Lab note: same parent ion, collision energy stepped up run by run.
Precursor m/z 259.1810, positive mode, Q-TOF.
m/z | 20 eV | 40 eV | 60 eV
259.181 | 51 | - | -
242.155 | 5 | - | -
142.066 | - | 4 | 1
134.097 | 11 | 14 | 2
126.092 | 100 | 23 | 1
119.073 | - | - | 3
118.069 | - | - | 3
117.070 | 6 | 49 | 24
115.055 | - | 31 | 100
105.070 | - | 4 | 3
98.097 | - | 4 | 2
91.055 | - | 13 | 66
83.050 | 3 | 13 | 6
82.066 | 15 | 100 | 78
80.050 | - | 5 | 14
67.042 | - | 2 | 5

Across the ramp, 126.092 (C7H12NO+) is the base peak at the low end and 115.055 (C9H7+) at the high end.
adduct: [M+H]+
fragments: 134.097 C9H12N+; 126.092 C7H12NO+; 117.070 C9H9+; 115.055 C9H7+; 91.055 C7H7+; 83.050 C5H7O+; 82.066 C5H8N+; 80.050 C5H6N+
formula: C16H22N2O
smiles: O=C(CC1CCNCC1)NCC1Cc2ccccc21
